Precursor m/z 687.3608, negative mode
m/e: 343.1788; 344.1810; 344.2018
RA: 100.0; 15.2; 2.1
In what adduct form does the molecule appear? [2M-H]-. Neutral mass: 344.1848. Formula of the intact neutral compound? C18H24N4O3. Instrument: Bruker timsTOF Pro 2. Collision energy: 20 eV. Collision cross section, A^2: 262.5.
